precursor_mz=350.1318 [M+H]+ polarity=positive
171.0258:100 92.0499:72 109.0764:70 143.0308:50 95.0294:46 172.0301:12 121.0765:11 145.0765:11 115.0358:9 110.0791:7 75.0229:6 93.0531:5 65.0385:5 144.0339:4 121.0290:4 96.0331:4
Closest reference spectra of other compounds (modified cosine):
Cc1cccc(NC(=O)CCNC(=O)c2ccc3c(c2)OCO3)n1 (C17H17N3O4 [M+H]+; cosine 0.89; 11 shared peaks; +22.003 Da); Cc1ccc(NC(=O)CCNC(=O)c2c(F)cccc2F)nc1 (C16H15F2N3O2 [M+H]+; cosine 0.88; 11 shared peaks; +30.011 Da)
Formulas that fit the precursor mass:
C17H17F2N3O3 (+2.1 ppm), C12H18ClF2N7O (+4.5 ppm), C12H17F6N3O2 (+5.8 ppm), C14H21F2N3O3S (-7.6 ppm); 75 CHNOPSFCl formulas within 10 ppm
Provide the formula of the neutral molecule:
C17H17F2N3O3
Which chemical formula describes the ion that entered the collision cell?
C17H18F2N3O3+
Which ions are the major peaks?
171.0258 C8H5F2O2+; 145.0765 C9H9N2+; 143.0308 C7H5F2O+; 121.0765 C7H9N2+; 115.0358 C6H5F2+; 109.0764 C6H9N2+; 95.0294 C6H4F+; 92.0499 C6H6N+
Structure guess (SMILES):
Cc1cccc(NC(=O)CCNC(=O)c2cccc(OC(F)F)c2)n1
Which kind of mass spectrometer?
Bruker timsTOF Pro 2
Energy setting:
60 eV
Collision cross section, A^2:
183.2
